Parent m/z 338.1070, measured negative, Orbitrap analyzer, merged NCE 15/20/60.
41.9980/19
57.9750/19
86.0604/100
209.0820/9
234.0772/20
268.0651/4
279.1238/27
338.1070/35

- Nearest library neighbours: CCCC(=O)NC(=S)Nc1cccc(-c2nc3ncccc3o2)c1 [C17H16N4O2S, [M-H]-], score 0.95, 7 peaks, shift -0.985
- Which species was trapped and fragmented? [M-H]-
- Elemental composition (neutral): C17H17N5OS
- Determine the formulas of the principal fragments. 86.0604 C4H8NO-; 57.9750 CNS-; 41.9980 CNO-
- Which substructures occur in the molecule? amide, aniline nitrogen, benzene ring
- Any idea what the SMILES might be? CCCC(=O)NC(=S)Nc1ccc2nn(-c3ccccc3)nc2c1
- Common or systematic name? N-butyryl-N'-(2-phenyl-2H-1,2,3-benzotriazol-5-yl)thiourea
